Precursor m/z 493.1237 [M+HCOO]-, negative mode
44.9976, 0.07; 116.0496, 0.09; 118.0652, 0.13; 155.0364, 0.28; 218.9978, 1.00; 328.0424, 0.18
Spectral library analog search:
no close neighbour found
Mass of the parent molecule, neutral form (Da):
448.1257
Write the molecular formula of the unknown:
C25H21FN2O3S
Which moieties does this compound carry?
amide, sulfone, benzene ring, indole, aryl fluoride
Structure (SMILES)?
c1(S(=O)(=O)CC(=O)N2CCc3ccccc32)cn(Cc2ccc(F)cc2)c2ccccc12
MS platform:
Orbitrap ID-X
CE:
NCE 60%
